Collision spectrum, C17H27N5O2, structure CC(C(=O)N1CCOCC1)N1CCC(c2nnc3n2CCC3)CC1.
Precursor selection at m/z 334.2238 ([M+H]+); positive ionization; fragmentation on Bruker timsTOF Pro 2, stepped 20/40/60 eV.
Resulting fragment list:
|peak|mass|Relative intensity|
|-----|-----|-----|
|1|82.065|4|
|2|108.081|3|
|3|110.097|100|
|4|148.088|3|
|5|150.103|6|
|6|162.103|2|
|7|176.119|9|
|8|180.114|2|
|9|219.161|62|
|10|334.224|68|
